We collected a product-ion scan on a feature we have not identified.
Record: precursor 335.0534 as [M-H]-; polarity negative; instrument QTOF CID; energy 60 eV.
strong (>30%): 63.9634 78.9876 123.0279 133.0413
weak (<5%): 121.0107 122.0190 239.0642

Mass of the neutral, [M-H]- basis: 335.0534 + 1.0073 = 336.0607 Da
Taking C15H16N2O3S2 from the 113 candidates at 10 ppm (+1.3 ppm error, RDBE 9).
Observed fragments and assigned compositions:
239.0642 C14H11N2S-, loss of CH4O3S
133.0413 C7H5N2O-, loss of C8H10O2S2
123.0279 C7H7S-, loss of C8H8N2O3S
122.0190 C7H6S-, loss of C8H9N2O3S
121.0107 C7H5S-, loss of C8H10N2O3S
78.9876 CH3O2S-, loss of C14H12N2OS
63.9634 O2S-, loss of C15H15N2OS
Fragmentation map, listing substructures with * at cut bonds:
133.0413 *Nc1ccccc1NC(*)=O
123.0279 *c1cc2c(s1)CCC2
122.0190 *c1cc2c(s1)CCC2
121.0107 *c1cc2c(s1)CCC2
It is N-(2-methanesulfonamidophenyl)-4H,5H,6H-cyclopenta[b]thiophene-2-carboxamide, C15H16N2O3S2; SMILES string CS(=O)(=O)Nc1ccccc1NC(=O)c1cc2c(s1)CCC2.
